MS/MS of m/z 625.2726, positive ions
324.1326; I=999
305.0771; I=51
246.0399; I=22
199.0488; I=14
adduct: [2M+Na]+
formula: C16H19N3O3
smiles: CC1CN(C(=O)Cn2ncc3ccccc32)CCC1C(=O)O
instrument: Bruker timsTOF Pro 2
collision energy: 40 eV
ccs: 236.8
